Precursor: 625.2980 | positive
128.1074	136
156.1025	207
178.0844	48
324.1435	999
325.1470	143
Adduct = [2M+Na]+
Neutral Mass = 301.1539
Formula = C15H19N5O2
Fragments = 324.1435 C15H19N5NaO2+, 178.0844 C8H13NNaO2+, 156.1025 C8H14NO2+, 128.1074 C7H14NO+
Rdbe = 9
Smiles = COC(=O)C1CCCCN1Cc1nnnn1-c1ccccc1
Name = methyl 1-[(1-phenyl-1H-1,2,3,4-tetrazol-5-yl)methyl]piperidine-2-carboxylate
Instrument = Bruker timsTOF Pro 2
Collision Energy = stepped 20/40/60 eV
Ccs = 242.3
